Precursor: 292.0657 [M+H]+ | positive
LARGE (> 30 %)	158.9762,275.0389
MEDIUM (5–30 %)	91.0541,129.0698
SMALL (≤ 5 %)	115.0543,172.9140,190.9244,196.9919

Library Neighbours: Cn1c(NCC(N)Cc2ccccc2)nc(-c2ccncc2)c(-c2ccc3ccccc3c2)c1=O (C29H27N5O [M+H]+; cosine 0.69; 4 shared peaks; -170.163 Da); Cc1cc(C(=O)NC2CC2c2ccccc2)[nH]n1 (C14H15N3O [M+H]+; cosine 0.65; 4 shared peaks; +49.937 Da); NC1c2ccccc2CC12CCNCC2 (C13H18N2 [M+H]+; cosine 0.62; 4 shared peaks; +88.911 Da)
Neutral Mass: 291.0582
Formula: C16H15Cl2N
Name: Dasotraline
Smiles: NC1CCC(c2ccc(Cl)c(Cl)c2)c2ccccc21
Instrument: Orbitrap ID-X
Collision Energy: NCE 20%
